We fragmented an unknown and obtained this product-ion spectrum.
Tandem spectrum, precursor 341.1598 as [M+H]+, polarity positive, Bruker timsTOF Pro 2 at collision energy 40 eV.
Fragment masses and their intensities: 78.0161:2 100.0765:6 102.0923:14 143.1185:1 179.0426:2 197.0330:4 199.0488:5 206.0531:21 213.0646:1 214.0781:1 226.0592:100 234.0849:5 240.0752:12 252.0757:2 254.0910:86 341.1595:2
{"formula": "C16H19F3N4O", "smiles": "OCCN1CCCN(c2nc(C(F)(F)F)nc3ccccc23)CC1"}
